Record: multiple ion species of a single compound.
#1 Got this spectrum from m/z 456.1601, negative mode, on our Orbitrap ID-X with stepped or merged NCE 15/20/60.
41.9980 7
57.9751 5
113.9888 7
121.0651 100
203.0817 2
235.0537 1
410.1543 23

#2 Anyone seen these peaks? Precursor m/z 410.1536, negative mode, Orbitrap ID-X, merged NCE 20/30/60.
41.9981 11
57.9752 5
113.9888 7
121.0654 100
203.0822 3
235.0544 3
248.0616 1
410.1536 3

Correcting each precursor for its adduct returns 411.1619 from 456.1601 as [M+HCOO]-; 411.1609 from 410.1536 as [M-H]-.
- Identify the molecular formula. C22H25N3O3S
- Identify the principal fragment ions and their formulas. from the [M+HCOO]- precursor, 410.1543 C22H24N3O3S-, 113.9888 C3H2N2OS-, 57.9751 CNS-, 41.9980 CNO-
- Predicted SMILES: Cc1cc(C)c(NC(=O)CSc2nnc(COc3c(C)cccc3C)o2)c(C)c1
